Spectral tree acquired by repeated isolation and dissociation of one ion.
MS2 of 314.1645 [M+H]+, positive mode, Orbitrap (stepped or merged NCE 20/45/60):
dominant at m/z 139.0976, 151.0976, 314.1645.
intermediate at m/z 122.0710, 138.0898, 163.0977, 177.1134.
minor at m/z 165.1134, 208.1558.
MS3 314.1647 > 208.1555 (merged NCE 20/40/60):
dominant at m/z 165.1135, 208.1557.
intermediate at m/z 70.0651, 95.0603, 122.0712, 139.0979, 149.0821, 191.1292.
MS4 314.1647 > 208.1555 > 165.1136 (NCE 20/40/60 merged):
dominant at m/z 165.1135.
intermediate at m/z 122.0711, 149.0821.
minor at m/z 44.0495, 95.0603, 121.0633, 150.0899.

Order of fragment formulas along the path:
C13H24N5O2S+ -(C3H6O2S)-> C10H18N5+ -(C2H5N)-> C8H13N4+
Composition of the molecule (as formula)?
C13H23N5O2S
What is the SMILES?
CCCS(=O)(=O)N1CCN(c2cc(N(C)C)cnn2)CC1
